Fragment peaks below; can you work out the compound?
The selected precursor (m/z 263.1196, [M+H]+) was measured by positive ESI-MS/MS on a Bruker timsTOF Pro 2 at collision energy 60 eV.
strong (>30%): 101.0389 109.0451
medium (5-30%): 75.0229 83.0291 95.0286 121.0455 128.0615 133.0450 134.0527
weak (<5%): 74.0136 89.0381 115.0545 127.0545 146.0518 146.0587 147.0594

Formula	C14H15FN2O2
Groups	methoxy, benzene ring, aryl fluoride
Name	5-[1-(3-fluorophenyl)cyclobutyl]-3-(methoxymethyl)-1,2,4-oxadiazole
Smiles	COCc1noc(C2(c3cccc(F)c3)CCC2)n1
